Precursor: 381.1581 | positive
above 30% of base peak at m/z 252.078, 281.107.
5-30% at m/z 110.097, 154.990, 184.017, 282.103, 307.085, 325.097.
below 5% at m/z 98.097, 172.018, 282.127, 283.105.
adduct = [M+H]+
formula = C19H25ClN2O4
smiles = C12(CCN(C(=O)OC(C)(C)C)CC1)CCN2C(=O)c1ccc(O)c(Cl)c1
instrument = Bruker timsTOF Pro 2
collision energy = 20 eV
ccs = 279.0
